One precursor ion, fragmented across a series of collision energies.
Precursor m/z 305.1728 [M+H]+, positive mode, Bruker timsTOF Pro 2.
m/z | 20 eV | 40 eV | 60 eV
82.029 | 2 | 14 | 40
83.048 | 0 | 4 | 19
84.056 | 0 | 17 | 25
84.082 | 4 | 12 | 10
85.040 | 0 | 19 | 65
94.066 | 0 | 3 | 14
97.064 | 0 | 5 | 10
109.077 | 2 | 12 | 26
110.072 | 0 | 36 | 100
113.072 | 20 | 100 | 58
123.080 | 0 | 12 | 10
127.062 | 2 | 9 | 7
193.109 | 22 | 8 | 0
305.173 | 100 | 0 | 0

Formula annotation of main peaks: 193.109 C9H13N4O+; 113.072 C5H9N2O+; 109.077 C6H9N2+; 94.066 C6H8N+; 85.040 C3H5N2O+; 84.082 C5H10N+; 84.056 C3H6N3+; 83.048 C5H7O+. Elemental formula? C14H20N6O2. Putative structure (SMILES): CCn1cc(OC2CCCC2NC(=O)c2cnnn2C)cn1.
